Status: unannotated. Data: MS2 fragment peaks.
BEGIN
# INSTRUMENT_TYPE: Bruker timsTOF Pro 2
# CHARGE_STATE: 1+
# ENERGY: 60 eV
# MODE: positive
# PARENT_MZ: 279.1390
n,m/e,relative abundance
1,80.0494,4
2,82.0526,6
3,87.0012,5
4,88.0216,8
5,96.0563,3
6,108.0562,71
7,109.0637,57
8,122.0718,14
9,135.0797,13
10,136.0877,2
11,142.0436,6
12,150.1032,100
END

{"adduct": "[M+H]+", "neutral_mass": "278.1314", "formula": "C12H18N6S", "smiles": "CCc1nsc(NCCc2nnc3n2CCCC3)n1"}
